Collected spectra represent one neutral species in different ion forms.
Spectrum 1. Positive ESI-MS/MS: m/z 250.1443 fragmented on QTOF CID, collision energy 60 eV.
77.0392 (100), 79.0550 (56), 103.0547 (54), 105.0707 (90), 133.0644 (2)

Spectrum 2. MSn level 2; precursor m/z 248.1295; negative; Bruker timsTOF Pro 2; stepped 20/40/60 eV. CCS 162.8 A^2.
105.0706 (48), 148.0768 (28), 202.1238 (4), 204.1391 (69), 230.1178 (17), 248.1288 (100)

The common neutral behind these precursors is 249.1370 from 250.1443 as [M+H]+; 249.1368 from 248.1295 as [M-H]-.
FORMULA	C14H19NO3
FRAGMENTS	from the [M-H]- precursor, 230.1178 C14H16NO2-, 204.1391 C13H18NO-, 202.1238 C13H16NO-, 148.0768 C9H10NO-, 105.0706 C8H9-
NAME	4-[(2,6-dimethylphenyl)formamido]-3-methylbutanoic acid
SMILES	Cc1cccc(C)c1C(=O)NCC(C)CC(=O)O
